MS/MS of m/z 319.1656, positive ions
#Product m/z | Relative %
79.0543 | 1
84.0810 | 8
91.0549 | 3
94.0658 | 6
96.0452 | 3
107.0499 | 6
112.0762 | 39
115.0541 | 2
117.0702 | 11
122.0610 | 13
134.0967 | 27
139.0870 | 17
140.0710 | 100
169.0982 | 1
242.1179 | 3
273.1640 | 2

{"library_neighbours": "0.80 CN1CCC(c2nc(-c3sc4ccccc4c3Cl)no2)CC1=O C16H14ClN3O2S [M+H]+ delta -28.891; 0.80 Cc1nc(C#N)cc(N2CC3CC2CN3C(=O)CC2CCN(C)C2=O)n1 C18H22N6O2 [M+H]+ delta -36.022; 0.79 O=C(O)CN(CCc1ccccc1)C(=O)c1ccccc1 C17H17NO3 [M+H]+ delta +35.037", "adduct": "[M+H]+", "candidate_formulas": "C17H22N2O4 (+1.2 ppm), C13H26F3O3P (+3.6 ppm), C18H23FN2S (+5.4 ppm), C7H24Cl2N10 (+6.5 ppm); 33 CHNOPSFCl formulas within 10 ppm", "formula": "C17H22N2O4", "fragments": "140.0710 C7H10NO2+, 139.0870 C7H11N2O+, 134.0967 C9H12N+, 122.0610 C7H8NO+, 117.0702 C9H9+, 112.0762 C6H10NO+, 107.0499 C7H7O+, 84.0810 C5H10N+", "smiles": "CN1CCC(C(=O)NCC(C)(C(=O)O)c2ccccc2)CC1=O", "instrument": "Bruker timsTOF Pro 2", "collision_energy": "40 eV", "ccs": "170.8"}
